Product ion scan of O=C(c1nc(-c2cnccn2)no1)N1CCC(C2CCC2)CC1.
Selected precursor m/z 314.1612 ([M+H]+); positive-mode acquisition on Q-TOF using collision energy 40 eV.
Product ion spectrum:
M/Z|Rel. Int.
81.071|100
95.086|50
166.123|38
79.055|23
93.071|13
110.098|10
121.102|8
123.118|6
138.129|6
109.102|6
77.040|5
148.113|4
86.061|4
67.056|3
98.061|3
100.076|2
91.055|2
